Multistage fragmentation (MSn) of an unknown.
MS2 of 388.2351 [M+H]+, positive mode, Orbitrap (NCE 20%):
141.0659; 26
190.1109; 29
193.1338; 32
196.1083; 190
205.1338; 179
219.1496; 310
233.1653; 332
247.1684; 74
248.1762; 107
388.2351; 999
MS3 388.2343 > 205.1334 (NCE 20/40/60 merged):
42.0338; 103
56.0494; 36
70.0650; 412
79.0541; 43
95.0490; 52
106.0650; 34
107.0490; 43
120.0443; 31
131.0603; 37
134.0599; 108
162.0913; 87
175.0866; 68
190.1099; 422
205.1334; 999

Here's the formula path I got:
C20H30N5O3+ -(C8H13N3O2)-> C12H17N2O+
Molecular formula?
C20H29N5O3
Class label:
Piperazines
Annotation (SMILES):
COc1ccccc1N1CCN(CCCNc2cc(=O)n(C)c(=O)n2C)CC1
Title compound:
urapidil
